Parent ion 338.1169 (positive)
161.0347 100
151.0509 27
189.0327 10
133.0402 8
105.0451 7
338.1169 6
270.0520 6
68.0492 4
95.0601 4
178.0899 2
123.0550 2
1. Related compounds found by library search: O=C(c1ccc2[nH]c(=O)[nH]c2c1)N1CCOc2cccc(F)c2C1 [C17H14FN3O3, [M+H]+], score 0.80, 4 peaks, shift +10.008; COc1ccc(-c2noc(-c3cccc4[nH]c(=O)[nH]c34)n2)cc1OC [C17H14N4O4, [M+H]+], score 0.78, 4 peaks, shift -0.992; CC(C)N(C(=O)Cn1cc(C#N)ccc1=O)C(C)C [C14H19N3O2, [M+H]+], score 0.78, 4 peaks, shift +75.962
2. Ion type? [M+H]+
3. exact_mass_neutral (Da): 337.1096
4. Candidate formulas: C15H19N3O4S (0.0 ppm), C12H23ClF3NO2S (+1.8 ppm), C11H22ClF2NO6 (-2.2 ppm), C12H20FN3O5S (-3.4 ppm), C7H19Cl2F2N9 (-3.6 ppm); 37 CHNOPSFCl formulas within 5 ppm
5. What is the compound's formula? C15H19N3O4S
6. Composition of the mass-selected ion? C15H20N3O4S+
7. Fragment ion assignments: 161.0347 C8H5N2O2+, 133.0402 C7H5N2O+, 105.0451 C6H5N2+
8. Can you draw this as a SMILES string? O=S(C)(=O)C1CCCN(C(=O)c2ccc3[nH]c(=O)[nH]c3c2)CC1
9. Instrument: Orbitrap ID-X
10. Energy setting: stepped or merged NCE 20/30/60
